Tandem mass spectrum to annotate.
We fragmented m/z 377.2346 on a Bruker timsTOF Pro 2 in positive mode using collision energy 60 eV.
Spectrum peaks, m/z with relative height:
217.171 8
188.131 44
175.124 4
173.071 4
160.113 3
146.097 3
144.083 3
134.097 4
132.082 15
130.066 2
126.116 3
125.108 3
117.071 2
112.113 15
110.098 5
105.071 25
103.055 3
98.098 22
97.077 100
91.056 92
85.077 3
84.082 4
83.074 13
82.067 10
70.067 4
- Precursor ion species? [M+H]+
- Provide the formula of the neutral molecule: C23H28N4O
- Structure, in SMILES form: CCC1CN(CCc2nc3ccccc3c(=O)[nH]2)CCN1Cc1ccccc1
- Give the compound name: 2-[2-(4-benzyl-3-ethylpiperazin-1-yl)ethyl]-3,4-dihydroquinazolin-4-one
